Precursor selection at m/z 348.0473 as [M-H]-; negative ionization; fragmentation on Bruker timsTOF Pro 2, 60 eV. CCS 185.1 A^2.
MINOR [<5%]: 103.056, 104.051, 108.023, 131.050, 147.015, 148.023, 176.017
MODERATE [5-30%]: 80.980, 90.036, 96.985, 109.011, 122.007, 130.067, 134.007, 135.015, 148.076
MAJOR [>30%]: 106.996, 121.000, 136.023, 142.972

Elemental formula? C17H16ClNO3S. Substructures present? carboxylic acid; amide; benzene ring; thiophene; aryl chloride. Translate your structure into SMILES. O=C(O)c1ccc(CCC(=O)N2CCc3sc(Cl)cc3C2)cc1.
